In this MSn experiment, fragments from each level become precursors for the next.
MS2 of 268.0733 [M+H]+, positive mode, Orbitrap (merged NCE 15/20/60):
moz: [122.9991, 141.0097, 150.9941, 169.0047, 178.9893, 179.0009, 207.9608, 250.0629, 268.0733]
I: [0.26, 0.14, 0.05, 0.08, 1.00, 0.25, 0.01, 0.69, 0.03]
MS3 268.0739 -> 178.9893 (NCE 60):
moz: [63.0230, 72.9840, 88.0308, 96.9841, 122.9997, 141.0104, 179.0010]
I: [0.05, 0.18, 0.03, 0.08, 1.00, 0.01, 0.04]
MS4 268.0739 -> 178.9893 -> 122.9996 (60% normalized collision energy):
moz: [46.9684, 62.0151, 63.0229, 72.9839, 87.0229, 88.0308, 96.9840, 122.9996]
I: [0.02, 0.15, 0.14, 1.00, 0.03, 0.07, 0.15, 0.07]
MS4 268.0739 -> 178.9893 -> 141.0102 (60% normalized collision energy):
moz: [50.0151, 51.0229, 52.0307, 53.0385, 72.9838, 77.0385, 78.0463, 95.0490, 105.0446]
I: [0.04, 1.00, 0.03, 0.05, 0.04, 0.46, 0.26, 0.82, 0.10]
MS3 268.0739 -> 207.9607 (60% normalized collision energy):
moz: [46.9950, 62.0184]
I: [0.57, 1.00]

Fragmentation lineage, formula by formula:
C13H15ClNO3+ -(C4H11NO)-> C9H4ClO2+ -(C2O2)-> C7H4Cl+
- What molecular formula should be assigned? C13H14ClNO3
- Structure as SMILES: CC(C)(O)CNC(=O)c1ccc(Cl)c2occc12
